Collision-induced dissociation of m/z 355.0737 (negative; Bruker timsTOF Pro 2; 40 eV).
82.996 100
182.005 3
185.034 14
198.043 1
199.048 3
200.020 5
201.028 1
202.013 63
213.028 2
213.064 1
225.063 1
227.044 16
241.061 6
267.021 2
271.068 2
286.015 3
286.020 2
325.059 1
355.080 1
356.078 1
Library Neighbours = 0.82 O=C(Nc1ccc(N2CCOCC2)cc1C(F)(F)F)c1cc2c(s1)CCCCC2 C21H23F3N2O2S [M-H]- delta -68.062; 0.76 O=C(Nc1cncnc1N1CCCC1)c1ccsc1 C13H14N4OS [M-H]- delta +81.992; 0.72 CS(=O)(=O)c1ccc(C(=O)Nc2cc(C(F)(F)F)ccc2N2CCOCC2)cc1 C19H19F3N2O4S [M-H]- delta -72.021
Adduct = [M-H]-
Neutral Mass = 356.0806
Candidate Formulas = C9H15F3N8S2 (-1.0 ppm), C16H15F3N2O2S (+1.0 ppm), C14H18ClN4O3P (+1.3 ppm), C11H11ClF2N10 (-4.2 ppm), C11H14Cl2N10 (+8.4 ppm); 132 CHNOPSFCl formulas within 10 ppm
Formula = C16H15F3N2O2S
Smiles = O=C(Nc1cc(C(F)(F)F)ccc1N1CCOCC1)c1cccs1
